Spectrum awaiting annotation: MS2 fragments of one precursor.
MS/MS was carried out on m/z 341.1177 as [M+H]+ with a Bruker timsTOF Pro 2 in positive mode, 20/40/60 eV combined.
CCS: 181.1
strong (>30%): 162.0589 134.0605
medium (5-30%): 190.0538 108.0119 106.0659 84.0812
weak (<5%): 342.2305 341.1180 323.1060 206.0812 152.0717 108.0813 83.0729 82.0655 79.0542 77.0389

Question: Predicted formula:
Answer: C15H20N2O5S
Question: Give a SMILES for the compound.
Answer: Cc1cc(NC(=O)C2CCN(S(C)(=O)=O)CC2)ccc1C(=O)O
